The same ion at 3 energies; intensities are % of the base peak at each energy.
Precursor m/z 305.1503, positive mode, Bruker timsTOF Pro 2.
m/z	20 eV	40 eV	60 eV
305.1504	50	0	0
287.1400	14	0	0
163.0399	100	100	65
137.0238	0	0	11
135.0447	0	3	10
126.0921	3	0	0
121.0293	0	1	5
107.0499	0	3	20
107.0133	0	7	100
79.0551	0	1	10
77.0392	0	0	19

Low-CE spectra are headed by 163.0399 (C9H7O3+); high-CE spectra are headed by 107.0133 (C6H3O2+).
Adduct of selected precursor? [M+H]+. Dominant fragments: 287.1400 C16H19N2O3+; 163.0399 C9H7O3+; 137.0238 C7H5O3+; 135.0447 C8H7O2+; 107.0499 C7H7O+; 107.0133 C6H3O2+; 77.0392 C6H5+. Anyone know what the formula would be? C16H20N2O4. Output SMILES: CN1CCC(CNC(=O)c2cccc3c2OCCO3)CC1=O.
